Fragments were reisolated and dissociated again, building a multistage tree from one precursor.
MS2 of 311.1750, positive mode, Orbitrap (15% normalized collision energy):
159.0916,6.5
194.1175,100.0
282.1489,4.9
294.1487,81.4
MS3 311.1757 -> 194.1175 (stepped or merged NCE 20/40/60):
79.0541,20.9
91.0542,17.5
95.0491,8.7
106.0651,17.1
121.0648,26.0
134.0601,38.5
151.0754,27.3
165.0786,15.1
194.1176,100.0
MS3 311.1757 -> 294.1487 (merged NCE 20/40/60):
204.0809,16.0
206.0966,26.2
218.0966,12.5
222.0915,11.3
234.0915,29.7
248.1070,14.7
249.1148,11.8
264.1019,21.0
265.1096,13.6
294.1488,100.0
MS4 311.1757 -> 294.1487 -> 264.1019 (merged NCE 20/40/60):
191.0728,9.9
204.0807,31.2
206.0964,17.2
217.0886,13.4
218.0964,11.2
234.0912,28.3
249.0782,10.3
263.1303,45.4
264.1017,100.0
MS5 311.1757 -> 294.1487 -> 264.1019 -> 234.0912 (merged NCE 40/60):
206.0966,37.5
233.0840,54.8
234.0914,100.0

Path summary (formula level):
C19H23N2O2+ -(C8H7N)-> C11H16NO2+
C19H23N2O2+ -(H3N)-> C19H20NO2+ -(C2H6)-> C17H14NO2+ -(CH2O)-> C16H12NO+
1. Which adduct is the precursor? [M+H]+
2. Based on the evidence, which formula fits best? C19H22N2O2
3. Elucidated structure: CCOc1ccc(C(CN)c2c[nH]c3ccccc23)cc1OC
